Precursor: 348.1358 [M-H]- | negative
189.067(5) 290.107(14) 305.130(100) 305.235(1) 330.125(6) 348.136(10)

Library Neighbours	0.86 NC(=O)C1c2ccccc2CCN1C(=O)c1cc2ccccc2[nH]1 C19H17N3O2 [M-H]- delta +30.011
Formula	C20H19N3O3
Fragments	330.125 C20H16N3O2-, 305.130 C19H17N2O2-, 290.107 C18H14N2O2-, 189.067 C10H9N2O2-
Neutral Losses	H2O (water) to 330.125; CHNO (isocyanic acid) to 305.130
Groups	amide, methoxy, benzene ring, indole
Smiles	COc1ccc2cc(C(=O)N3CCc4ccccc4C3C(N)=O)[nH]c2c1
Instrument	Bruker timsTOF Pro 2
Collision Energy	20 eV
Ccs	186.7
